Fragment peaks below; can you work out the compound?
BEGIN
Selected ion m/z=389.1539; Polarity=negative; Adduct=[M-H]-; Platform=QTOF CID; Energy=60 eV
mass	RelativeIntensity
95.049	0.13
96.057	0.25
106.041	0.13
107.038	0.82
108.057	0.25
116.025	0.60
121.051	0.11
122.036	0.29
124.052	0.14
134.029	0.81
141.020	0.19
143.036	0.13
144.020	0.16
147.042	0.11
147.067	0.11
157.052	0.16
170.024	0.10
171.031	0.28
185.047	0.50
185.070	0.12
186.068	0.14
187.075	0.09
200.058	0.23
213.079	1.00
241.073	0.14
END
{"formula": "C18H20F2N6O2", "smiles": "COc1ccccc1NC(=O)c1c(C)n[nH]c1NCc1cnn(CC(F)F)c1"}
